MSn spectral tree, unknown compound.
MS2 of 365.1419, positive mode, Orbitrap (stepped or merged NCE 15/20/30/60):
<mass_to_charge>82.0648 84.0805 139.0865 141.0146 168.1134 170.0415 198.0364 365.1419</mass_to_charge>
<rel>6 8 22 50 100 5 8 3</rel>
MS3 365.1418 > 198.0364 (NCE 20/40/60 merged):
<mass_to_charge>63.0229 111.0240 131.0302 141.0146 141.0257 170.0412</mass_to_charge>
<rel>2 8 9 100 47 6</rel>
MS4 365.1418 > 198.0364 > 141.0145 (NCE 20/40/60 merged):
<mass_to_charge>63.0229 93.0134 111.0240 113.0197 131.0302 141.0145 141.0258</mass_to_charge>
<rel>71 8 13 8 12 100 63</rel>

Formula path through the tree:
C17H19F2N4O3+ -(C8H13N3O)-> C9H6F2NO2+ -(C2H3NO)-> C7H3F2O+
PRECURSOR_TYPE: [M+H]+
Molecular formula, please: C17H18F2N4O3
SMILES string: c1(C2CCCN(C(=O)CNC(=O)c3ccc(F)c(F)c3)C2)nc(C)no1
